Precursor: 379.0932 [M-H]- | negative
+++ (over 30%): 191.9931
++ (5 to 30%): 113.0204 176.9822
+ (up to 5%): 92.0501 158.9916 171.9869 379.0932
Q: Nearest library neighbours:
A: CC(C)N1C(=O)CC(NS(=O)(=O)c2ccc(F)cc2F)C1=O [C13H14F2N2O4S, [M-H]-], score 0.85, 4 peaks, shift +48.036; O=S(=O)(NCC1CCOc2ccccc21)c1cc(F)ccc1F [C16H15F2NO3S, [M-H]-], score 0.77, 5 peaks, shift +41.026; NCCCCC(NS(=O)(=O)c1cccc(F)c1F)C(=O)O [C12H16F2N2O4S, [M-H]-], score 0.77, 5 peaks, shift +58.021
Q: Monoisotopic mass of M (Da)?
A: 380.1006
Q: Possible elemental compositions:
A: C13H26Cl2O8 (0.0 ppm), C18H18F2N2O3S (-0.4 ppm), C19H22FO3PS (-1.7 ppm), C13H16N8O4S (-2.8 ppm); 81 CHNOPSFCl formulas within 5 ppm
Q: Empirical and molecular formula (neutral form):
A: C18H18F2N2O3S
Q: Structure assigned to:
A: 1-(2,3-difluorobenzenesulfonyl)-N-phenylpiperidine-4-carboxamide
Q: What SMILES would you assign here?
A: O=C(Nc1ccccc1)C1CCN(S(=O)(=O)c2cccc(F)c2F)CC1
Q: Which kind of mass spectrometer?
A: Orbitrap ID-X
Q: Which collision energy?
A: 30% (normalized)
